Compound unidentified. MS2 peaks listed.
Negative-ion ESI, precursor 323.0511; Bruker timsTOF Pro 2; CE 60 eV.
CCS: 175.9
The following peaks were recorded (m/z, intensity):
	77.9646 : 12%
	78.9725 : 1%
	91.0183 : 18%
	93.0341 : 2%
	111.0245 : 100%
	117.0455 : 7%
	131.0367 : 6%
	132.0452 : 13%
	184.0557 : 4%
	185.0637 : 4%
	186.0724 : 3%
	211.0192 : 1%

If [M-H]- is correct, the neutral compound is 323.0511 + 1.0073 = 324.0584 Da.
At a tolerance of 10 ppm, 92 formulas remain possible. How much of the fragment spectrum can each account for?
C14H13FN2O4S +1.1 ppm, 100%
C13H11F2N4O2P -1.2 ppm, 93%
C17H10ClFN4 +1.8 ppm, 92%
C8H17N6O2PS2 -2.5 ppm, 100%
Fragments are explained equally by C14H13FN2O4S and C8H17N6O2PS2; identified formula C14H13FN2O4S (+1.1 ppm, RDBE 9).
Explaining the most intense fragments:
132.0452 C8H6NO-, loss of C6H6FNO3S
91.0183 C6H3O-, loss of C8H9FN2O3S
77.9646 NO2S-, loss of C14H12FNO2
Interpreted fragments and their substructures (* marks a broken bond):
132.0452 *CC(=O)Nc1ccc(*)cc1
91.0183 *Oc1ccc(*)cc1
77.9646 *S(N)(=O)=O
Final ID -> NS(=O)(=O)c1ccc(NC(=O)COc2ccc(F)cc2)cc1 | C14H13FN2O4S
